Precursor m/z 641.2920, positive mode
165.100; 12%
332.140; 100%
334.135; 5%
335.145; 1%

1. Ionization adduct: [2M+Na]+
2. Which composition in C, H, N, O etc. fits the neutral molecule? C15H23N3O2S
3. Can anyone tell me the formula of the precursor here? C30H46N6NaO4S2+
4. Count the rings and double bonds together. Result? 6
5. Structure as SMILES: CC(Cc1ccsc1)NC(=O)N1CCCC(CC(N)=O)C1
6. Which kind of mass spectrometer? Bruker timsTOF Pro 2
7. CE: 60 eV
8. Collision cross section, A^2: 244.2
